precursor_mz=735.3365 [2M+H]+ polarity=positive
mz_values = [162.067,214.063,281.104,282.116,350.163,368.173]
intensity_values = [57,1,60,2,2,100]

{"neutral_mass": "367.1644", "formula": "C19H21N5O3", "smiles": "Nc1nc(C2CC2)ncc1C(=O)Nc1cccc(C(=O)N2CCOCC2)c1", "instrument": "Bruker timsTOF Pro 2", "collision_energy": "60 eV", "ccs": "276.0"}
